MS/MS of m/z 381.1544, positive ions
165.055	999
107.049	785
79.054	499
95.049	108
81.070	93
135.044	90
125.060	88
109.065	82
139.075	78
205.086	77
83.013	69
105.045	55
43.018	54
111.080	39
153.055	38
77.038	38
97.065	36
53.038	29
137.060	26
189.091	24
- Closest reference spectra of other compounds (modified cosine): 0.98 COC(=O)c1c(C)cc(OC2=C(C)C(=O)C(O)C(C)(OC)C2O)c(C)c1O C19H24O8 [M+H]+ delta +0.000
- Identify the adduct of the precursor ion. [M+H]+
- What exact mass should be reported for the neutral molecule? 380.1471
- Molecular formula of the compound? C19H24O8
- Major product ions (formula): 165.055 C9H9O3+; 107.049 C7H7O+; 95.049 C6H7O+; 81.070 C6H9+; 79.054 C6H7+
- Assigned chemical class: Benzene and substituted derivatives / Benzoic acids and derivatives
- Which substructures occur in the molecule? ester; ketone; phenol; alcohol; methoxy; benzene ring
- SMILES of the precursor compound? COC(=O)c1c(C)cc(O)c(C)c1OC1C(=O)C(C)=C(O)C(O)C1(C)OC
- Proposed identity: methyl 2-(4,5-dihydroxy-6-methoxy-3,6-dimethyl-2-oxocyclohex-3-en-1-yl)oxy-4-hydroxy-3,6-dimethylbenzoate
- Detected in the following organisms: Penicillium roseopurpureum
- Which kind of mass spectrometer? Orbitrap ID-X
- Collision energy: 60% (normalized)
